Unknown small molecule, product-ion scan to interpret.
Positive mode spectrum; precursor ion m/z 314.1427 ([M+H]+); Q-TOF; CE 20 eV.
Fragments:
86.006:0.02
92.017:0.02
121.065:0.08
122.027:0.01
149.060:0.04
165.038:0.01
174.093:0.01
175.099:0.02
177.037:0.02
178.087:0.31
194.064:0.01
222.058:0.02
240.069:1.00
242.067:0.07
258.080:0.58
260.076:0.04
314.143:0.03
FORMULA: C15H23NO4S
SMILES: Cc1ccc(OCC(=O)NCCS(=O)(=O)C(C)(C)C)cc1
NAME: 2-(4-methylphenoxy)-N-[2-(2-methylpropane-2-sulfonyl)ethyl]acetamide
